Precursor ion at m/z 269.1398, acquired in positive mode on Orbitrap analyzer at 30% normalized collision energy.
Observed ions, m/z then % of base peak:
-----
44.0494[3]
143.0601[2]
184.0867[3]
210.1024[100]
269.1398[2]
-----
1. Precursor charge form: [M+H]+
2. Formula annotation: C15H16N4O
3. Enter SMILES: CC(=O)NC(C)c1cnn(-c2ccc(C#N)cc2)c1C
